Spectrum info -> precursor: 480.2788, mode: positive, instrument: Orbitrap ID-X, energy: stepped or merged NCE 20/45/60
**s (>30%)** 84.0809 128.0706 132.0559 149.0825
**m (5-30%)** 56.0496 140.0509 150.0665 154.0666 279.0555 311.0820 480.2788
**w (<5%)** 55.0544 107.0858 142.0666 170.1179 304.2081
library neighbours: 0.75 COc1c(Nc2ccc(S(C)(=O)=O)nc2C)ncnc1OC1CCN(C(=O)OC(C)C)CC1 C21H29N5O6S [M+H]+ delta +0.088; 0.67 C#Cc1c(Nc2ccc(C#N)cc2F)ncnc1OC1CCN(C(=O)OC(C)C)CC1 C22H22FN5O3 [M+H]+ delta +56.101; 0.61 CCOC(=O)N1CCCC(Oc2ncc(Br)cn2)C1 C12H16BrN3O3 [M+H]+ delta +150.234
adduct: [M+H]+
candidate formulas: C19H38F5N5OS (-0.4 ppm), C22H41NO10 (-3.2 ppm), C27H34FN5O2 (+3.9 ppm), C20H42N5O4PS (+4.2 ppm); 57 CHNOPSFCl formulas within 5 ppm
formula: C27H34FN5O2
precursor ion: C27H35FN5O2+
groups: amide, lactam, pyridine, imidazole
smiles: CN1C(=O)C(F)=CC2(C)C3CCC4(C)C(C(=O)NCc5nc6ncccc6[nH]5)CCC4C3CCC12
